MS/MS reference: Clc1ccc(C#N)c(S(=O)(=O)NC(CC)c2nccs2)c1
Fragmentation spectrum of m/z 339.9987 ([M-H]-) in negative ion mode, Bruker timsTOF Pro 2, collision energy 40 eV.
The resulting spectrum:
• 242.0485 / 3
• 199.9577 / 11
• 191.0390 / 3
• 164.0275 / 6
• 135.9965 / 82
• 83.9916 / 100
